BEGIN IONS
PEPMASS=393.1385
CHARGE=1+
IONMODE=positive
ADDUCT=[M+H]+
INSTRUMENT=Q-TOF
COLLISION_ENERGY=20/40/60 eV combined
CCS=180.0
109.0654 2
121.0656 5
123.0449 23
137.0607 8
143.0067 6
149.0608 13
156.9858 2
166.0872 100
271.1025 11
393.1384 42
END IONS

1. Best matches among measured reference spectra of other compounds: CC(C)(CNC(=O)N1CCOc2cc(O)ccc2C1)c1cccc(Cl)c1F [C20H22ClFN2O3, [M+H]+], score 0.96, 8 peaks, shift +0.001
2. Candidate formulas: C17H25FO7S (+1.8 ppm), C20H22ClFN2O3 (+2.4 ppm), C18H21F5N2S (-8.5 ppm), C11H24N2O13 (+8.6 ppm), C14H27ClF2N2O4S (-9.2 ppm); 151 CHNOPSFCl formulas within 10 ppm
3. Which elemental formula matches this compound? C20H22ClFN2O3
4. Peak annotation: 271.1025 C13H17ClFN2O+
5. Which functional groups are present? phenol, urea, benzene ring, aryl fluoride, aryl chloride
6. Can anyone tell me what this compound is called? N-[2-(2-chloro-4-fluorophenyl)-2-methylpropyl]-8-hydroxy-2,3,4,5-tetrahydro-1,4-benzoxazepine-4-carboxamide
7. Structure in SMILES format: CC(C)(CNC(=O)N1CCOc2cc(O)ccc2C1)c1ccc(F)cc1Cl
